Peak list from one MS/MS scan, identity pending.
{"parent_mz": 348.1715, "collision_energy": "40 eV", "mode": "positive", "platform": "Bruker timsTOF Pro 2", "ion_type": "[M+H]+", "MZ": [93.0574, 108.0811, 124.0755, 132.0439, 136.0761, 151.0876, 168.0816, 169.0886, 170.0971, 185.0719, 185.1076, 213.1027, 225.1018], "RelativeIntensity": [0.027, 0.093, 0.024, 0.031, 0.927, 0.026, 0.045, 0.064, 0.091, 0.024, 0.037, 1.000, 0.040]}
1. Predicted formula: C21H21N3O2
2. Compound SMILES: Cc1cc(C)c(CNC(=O)c2cc(C3CC3)nc3ccccc23)c(=O)[nH]1
